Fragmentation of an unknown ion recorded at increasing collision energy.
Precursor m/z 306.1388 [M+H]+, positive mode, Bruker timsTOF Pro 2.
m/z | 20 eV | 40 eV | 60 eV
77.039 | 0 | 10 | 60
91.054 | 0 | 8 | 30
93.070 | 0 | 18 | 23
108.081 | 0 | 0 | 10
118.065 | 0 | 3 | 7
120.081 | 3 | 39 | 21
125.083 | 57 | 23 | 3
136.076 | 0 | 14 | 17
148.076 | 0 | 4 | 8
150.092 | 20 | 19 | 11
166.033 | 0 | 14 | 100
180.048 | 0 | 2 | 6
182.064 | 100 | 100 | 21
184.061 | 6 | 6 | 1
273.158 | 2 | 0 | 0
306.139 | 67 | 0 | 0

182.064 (C9H12NOS+) dominates at low energy and 166.033 (C8H8NOS+) at high energy.
FORMULA	C14H19N5OS
SMILES	C=CCn1c(N)nnc1SCc1ncc(C)c(OC)c1C
